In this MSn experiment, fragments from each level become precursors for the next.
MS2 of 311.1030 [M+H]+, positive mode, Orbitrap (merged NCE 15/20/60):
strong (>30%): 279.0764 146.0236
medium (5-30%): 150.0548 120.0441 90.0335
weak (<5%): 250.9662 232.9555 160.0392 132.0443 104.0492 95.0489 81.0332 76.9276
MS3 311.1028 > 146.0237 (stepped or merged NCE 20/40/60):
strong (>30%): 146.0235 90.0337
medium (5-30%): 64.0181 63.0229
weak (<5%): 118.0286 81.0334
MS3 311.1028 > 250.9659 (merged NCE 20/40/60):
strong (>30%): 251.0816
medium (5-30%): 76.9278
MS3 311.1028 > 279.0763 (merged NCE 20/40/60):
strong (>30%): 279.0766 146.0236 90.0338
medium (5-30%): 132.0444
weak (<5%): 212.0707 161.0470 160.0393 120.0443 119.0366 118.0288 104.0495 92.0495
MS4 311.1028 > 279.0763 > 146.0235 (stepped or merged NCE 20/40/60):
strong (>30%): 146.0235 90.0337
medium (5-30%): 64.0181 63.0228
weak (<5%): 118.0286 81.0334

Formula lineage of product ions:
C17H15N2O4+ -(C9H11NO2)-> C8H4NO2+
C17H15N2O4+ -(CH4O)-> C16H11N2O3+ -(C8H7NO)-> C8H4NO2+
{"formula": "C17H14N2O4", "smiles": "COC(=O)c1ccccc1NC(=O)Cc1noc2ccccc12", "name": "methyl 2-[(1,2-benzisoxazol-3-ylacetyl)amino]benzoate"}
